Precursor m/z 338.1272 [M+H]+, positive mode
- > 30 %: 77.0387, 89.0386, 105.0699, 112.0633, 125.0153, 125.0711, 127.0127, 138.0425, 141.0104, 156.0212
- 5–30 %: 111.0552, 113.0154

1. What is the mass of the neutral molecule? 337.1193
2. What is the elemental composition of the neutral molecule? C16H20ClN3O3
3. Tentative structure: O=C(NCc1ccc(Cl)cc1OCC)c1c(C)nn(C)c1OC
4. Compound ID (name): N-[(4-chloro-2-ethoxyphenyl)methyl]-5-methoxy-1,3-dimethyl-1H-pyrazole-4-carboxamide
5. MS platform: Bruker timsTOF Pro 2
6. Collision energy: 60 eV
7. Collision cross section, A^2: 182.8
